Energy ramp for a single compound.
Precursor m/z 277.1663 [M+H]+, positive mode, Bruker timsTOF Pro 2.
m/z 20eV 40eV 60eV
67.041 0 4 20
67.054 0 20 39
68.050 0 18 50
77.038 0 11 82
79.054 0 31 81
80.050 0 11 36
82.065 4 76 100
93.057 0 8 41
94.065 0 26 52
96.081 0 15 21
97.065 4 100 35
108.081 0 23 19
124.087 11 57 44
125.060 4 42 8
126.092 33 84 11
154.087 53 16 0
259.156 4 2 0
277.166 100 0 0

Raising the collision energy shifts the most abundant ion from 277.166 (C14H21N4O2+) to 82.065 (C5H8N+).
1. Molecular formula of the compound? C14H20N4O2
2. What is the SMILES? CCc1ncc(NC(=O)C23CNCC2CCOC3)cn1
